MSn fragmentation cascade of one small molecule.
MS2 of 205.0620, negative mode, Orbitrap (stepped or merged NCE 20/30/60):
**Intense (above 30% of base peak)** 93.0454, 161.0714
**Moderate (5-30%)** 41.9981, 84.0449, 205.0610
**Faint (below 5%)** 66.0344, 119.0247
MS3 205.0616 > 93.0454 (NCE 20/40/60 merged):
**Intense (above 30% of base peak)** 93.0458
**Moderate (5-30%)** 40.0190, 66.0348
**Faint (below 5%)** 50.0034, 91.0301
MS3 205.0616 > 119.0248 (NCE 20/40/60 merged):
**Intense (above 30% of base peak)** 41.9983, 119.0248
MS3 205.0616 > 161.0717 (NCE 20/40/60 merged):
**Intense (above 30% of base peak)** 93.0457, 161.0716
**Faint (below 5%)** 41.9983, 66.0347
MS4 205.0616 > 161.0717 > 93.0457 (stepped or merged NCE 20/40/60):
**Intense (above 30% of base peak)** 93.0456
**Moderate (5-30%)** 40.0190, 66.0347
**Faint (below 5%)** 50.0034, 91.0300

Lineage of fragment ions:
C10H9N2O3- -(C5H4O3)-> C5H5N2-
C10H9N2O3- -(C4H6O2)-> C6H3N2O-
C10H9N2O3- -(CO2)-> C9H9N2O- -(C4H4O)-> C5H5N2-
What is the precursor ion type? [M-H]-. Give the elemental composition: C10H10N2O3. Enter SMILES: O=C(O)c1ccnc(NC(=O)C2CC2)c1.
